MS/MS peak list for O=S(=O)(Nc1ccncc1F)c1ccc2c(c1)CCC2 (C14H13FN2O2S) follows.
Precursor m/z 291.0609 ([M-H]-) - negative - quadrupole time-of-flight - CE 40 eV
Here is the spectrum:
dominant, over 30%: m/z 110.029,111.037 [C5H4FN2-],207.093,291.062 [C14H12FN2O2S-]
intermediate, 5 to 30%: m/z 133.066,205.078,225.083,227.099
minor, up to 5%: m/z 65.015,131.050,173.991 [C5H3FN2O2S-],181.033 [C9H9O2S-],204.069,289.048
